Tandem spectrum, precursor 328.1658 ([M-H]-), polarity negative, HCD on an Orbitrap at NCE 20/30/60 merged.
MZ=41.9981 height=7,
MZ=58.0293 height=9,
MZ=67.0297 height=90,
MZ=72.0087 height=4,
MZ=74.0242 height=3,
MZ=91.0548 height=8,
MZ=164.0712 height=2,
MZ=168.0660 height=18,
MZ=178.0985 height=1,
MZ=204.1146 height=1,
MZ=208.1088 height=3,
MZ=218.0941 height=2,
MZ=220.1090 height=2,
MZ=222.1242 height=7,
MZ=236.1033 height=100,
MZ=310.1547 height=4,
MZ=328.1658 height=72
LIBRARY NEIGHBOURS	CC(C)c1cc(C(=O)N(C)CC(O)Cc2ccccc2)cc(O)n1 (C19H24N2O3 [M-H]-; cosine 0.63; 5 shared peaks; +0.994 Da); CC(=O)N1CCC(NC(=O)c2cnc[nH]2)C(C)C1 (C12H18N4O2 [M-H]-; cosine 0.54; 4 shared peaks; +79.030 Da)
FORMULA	C18H23N3O3
SMILES	O=C(COCc1ccccc1)NC1CC(Cn2ccnc2)CC1O
